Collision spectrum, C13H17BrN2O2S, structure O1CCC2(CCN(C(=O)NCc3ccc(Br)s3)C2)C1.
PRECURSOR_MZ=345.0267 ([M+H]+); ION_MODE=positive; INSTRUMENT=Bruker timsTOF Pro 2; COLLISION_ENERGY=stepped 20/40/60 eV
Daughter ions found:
81.069|71 91.055|31 93.071|82 96.004|124 111.081|100 124.076|28 126.055|57 126.091|36 154.087|1000 174.922|200
183.113|175
CCS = 173.6
